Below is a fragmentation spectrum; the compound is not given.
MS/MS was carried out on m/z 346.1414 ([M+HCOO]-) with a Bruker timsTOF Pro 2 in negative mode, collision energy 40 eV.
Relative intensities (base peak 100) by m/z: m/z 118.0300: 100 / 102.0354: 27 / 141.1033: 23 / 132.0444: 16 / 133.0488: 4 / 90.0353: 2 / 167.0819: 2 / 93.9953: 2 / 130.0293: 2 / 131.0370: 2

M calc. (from [M+HCOO]-): 346.1414 - 44.9982 = 301.1432 Da
Mass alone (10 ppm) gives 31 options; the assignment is C16H19N3O3, error +1.8 ppm, RDBE 9.
My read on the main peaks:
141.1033 C7H13N2O-, loss of C10H7NO4
132.0444 C8H6NO-, loss of C9H14N2O4
118.0300 C7H4NO-, loss of C10H16N2O4
102.0354 C7H4N-, loss of C10H16N2O5
Which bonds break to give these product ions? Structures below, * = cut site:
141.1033 *N1CC(C(N)=O)CCC1C
132.0444 *COc1ccc(C#N)cc1
118.0300 *Oc1ccc(C#N)cc1
102.0354 *c1ccc(C#N)cc1
Spectrum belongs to 1-[2-(4-cyanophenoxy)acetyl]-6-methylpiperidine-3-carboxamide (C16H19N3O3); structure given as CC1CCC(C(N)=O)CN1C(=O)COc1ccc(C#N)cc1.
